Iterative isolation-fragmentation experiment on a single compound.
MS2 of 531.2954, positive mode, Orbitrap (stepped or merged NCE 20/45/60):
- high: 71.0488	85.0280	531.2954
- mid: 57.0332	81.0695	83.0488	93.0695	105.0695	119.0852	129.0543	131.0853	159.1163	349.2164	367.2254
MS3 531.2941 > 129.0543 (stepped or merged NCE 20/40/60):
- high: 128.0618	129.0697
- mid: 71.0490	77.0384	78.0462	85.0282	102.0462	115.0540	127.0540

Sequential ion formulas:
C30H43O8+ -(C24H34O5)-> C6H9O3+
{"adduct": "[M+H]+", "formula": "C30H42O8", "class": "Lipids and lipid-like molecules > Steroids and steroid derivatives > Steroid lactones", "name": "proscillaridin", "smiles": "CC1OC(OC2C=C3CCC4C(CCC5(C)C(c6ccc(=O)oc6)CCC45O)C3(C)CC2)C(O)C(O)C1O", "main_genus": "Drimia"}
